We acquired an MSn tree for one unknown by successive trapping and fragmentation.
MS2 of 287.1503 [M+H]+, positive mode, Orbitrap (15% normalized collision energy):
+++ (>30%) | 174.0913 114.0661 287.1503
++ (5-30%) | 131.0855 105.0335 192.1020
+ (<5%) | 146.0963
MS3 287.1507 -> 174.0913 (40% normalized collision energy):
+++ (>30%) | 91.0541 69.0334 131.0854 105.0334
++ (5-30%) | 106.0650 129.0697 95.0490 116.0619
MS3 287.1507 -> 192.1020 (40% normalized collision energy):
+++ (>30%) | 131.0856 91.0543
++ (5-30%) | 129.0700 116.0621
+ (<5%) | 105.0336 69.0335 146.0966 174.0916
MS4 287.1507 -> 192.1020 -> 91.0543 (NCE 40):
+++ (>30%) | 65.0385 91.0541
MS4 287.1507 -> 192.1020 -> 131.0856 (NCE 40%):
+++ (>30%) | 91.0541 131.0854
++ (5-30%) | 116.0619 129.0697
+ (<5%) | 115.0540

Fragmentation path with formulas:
C15H19N4O2+ -(C4H7N3O)-> C11H12NO+
{"formula": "C15H18N4O2", "smiles": "n1c(CNC(=O)N2CCCC2c2ccccc2)noc1C"}
